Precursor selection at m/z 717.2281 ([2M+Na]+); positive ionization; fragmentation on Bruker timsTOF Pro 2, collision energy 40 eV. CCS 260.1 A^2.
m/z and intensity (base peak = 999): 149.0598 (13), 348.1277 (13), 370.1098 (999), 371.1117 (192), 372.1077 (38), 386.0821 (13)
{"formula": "C18H21NO4S", "smiles": "Cc1cc(C)c(S(=O)(=O)NCc2ccccc2CC(=O)O)c(C)c1"}
